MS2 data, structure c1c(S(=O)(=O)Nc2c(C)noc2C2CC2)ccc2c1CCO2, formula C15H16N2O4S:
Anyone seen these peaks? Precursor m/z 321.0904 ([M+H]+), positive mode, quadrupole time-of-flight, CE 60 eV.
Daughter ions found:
77.0396 8 C6H5+
91.0554 100 C7H7+
107.0501 9 C7H7O+
119.0497 54 C8H7O+
135.0445 19
Collision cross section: 172.6
